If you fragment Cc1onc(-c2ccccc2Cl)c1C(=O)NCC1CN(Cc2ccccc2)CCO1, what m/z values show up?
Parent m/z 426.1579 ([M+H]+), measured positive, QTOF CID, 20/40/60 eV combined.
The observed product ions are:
over 30%: 91.0544 / 426.1583
5 to 30%: 178.0063 / 190.1233
up to 5%: 98.0604 / 150.0111
CCS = 196.9
